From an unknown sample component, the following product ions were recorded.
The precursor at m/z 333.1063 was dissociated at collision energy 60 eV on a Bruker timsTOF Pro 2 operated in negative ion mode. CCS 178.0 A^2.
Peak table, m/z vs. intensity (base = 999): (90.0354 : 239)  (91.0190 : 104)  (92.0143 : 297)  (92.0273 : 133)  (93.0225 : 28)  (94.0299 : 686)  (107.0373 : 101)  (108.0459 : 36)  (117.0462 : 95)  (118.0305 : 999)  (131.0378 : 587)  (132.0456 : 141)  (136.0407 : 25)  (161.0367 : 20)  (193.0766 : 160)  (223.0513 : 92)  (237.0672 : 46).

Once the [M-H]- adduct is accounted for, M = 333.1063 + 1.0073 = 334.1136 Da.
How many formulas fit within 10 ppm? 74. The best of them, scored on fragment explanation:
C10H16F2N8OS 0.0 ppm, 100%
C17H16F2N2O3 +2.0 ppm, 100%
C12H20ClFN6S -2.1 ppm, 100%
C13H15FN8S +3.4 ppm, 100%
C20H15FN2O2 +5.4 ppm, 100%
The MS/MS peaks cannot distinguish C17H16F2N2O3 from C13H15FN8S. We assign C17H16F2N2O3 (+2.0 ppm error, RDBE 10).
Top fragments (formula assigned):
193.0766 C13H9N2-, loss of C4H6F2O3
132.0456 C8H6NO-, loss of C9H9F2NO2
131.0378 C8H5NO-, loss of C9H10F2NO2
94.0299 C5H4NO-, loss of C12H11F2NO2
92.0273 C6H4O-, loss of C11H11F2N2O2
92.0143 C5H2NO-, loss of C12H13F2NO2
90.0354 C6H4N-, loss of C11H11F2NO3
Which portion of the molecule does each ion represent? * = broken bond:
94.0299 *Oc1cccc(*)n1
92.0143 *Oc1cccc(*)n1
Hence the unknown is O=C(NC1(c2ccccc2)COC1)c1cccc(OCC(F)F)n1, corresponding to C17H16F2N2O3.
